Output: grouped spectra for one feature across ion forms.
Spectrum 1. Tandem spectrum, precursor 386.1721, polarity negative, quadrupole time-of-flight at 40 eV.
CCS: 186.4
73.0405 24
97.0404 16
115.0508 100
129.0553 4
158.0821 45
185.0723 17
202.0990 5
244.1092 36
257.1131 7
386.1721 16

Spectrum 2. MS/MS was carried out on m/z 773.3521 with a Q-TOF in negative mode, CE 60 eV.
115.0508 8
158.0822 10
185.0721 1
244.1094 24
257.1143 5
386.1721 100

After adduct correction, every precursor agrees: 387.1794 from 386.1721 as [M-H]-, 387.1797 from 773.3521 as [2M-H]-.
1. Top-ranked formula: C20H25N3O5
2. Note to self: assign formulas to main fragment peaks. from the [M-H]- precursor, 244.1092 C13H14N3O2-; 185.0723 C11H9N2O-; 158.0821 C7H12NO3-; 115.0508 C4H7N2O2-; 97.0404 C4H5N2O-
3. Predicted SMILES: CC(=O)NC(Cc1c[nH]c2ccccc12)C(=O)NCC1(C(=O)O)CCOCC1
